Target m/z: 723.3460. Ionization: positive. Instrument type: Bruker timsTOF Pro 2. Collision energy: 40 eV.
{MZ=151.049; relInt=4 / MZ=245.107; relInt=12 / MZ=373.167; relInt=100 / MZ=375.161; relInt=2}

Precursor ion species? [2M+Na]+. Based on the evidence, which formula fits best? C17H26N4O2S. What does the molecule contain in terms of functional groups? amide; urea; piperidine; thiazole. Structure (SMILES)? CC(=O)NCCNC(=O)N1CCCC(c2nc3c(s2)CCCC3)C1.
